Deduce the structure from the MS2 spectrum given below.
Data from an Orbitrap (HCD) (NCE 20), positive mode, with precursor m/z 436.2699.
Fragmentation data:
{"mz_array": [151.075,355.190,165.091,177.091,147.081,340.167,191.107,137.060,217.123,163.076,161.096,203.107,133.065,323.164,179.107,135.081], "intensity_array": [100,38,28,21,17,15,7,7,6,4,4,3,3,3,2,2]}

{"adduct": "[M+NH4]+", "formula": "C24H34O6", "groups": "methoxy, benzene ring", "smiles": "COCC(Cc1ccc(OC)c(OC)c1)C(COC)Cc1ccc(OC)c(OC)c1", "name": "Phyllanthin", "main_family": "Phyllanthaceae"}
